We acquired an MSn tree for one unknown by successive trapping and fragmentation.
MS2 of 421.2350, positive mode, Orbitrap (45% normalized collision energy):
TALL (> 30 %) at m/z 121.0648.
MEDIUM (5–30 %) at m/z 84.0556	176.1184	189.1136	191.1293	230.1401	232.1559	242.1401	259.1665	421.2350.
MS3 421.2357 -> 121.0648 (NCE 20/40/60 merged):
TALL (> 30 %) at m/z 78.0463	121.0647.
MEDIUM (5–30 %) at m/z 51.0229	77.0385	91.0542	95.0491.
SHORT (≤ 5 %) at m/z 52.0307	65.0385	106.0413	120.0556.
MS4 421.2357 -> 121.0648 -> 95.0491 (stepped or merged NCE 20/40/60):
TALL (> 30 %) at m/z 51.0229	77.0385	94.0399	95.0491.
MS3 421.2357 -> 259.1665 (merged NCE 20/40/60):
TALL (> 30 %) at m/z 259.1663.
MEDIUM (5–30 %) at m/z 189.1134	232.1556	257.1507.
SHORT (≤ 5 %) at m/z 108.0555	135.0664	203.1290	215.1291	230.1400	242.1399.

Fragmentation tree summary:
C23H29N6O2+ -(C15H20N6O)-> C8H9O+ -(C2H2)-> C6H7O+
C23H29N6O2+ -(C10H10O2)-> C13H19N6+
adduct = [M+H]+
formula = C23H28N6O2
smiles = n1cncc(N2CCC(C)CC2)c1-n1cc(NC(=O)CCc2ccc(OC)cc2)cn1
name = 3-(4-METHOXYPHENYL)-N-{1-[5-(4-METHYLPIPERIDIN-1-YL)PYRIMIDIN-4-YL]-1H-PYRAZOL-4-YL}PROPANAMIDE
